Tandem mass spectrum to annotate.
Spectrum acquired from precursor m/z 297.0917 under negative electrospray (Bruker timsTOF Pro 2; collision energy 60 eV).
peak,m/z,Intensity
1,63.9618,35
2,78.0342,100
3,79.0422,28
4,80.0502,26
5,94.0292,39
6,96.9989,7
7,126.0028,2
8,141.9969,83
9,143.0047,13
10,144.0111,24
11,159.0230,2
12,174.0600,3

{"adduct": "[M-H]-", "formula": "C13H18N2O4S", "rdbe": "6", "smiles": "Cn1cc(S(=O)(=O)N2CC3CCCC3C2)cc1C(=O)O", "name": "1-methyl-4-{octahydrocyclopenta[c]pyrrole-2-sulfonyl}-1H-pyrrole-2-carboxylic acid"}
